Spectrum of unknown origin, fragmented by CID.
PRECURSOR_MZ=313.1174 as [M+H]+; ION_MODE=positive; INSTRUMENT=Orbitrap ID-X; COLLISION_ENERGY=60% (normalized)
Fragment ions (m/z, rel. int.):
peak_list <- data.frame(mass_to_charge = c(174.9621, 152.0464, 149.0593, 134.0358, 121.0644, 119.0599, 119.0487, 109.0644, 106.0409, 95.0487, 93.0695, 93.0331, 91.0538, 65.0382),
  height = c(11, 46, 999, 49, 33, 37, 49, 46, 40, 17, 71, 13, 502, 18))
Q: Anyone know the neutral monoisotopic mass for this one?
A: 312.1110
Q: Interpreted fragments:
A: 149.0593 C9H9O2+; 134.0358 C8H6O2+; 119.0599 C7H7N2+; 119.0487 C8H7O+; 109.0644 C7H9O+; 106.0409 C7H6O+; 93.0695 C7H9+; 91.0538 C7H7+
Q: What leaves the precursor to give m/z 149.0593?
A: C8H8N2O2
Q: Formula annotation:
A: C17H16N2O4
Q: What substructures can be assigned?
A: amide, lactam, methoxy, benzene ring
Q: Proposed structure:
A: O=C1COc2ccc(NC(=O)c3cccc(C)c3OC)cc2N1
Q: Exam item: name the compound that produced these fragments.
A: 2-methoxy-3-methyl-N-(3-oxo-3,4-dihydro-2H-1,4-benzoxazin-6-yl)benzamide
